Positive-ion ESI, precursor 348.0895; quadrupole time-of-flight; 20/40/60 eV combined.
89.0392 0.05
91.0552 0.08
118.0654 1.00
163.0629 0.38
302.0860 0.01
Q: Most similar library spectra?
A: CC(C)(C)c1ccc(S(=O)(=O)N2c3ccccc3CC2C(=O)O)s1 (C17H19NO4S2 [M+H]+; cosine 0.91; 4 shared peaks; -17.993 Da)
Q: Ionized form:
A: [M+H]+
Q: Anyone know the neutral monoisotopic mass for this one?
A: 347.0827
Q: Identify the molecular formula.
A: C17H17NO5S
Q: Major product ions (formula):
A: 163.0629 C9H9NO2+; 118.0654 C8H8N+; 91.0552 C7H7+
Q: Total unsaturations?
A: 10
Q: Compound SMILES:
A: COCc1ccc(S(=O)(=O)N2c3ccccc3CC2C(=O)O)cc1
